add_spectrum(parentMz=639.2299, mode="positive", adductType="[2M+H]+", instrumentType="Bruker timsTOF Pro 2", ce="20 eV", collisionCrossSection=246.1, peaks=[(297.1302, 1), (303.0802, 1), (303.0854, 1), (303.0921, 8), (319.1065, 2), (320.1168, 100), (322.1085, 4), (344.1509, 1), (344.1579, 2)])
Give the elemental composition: C14H17N5O2S.
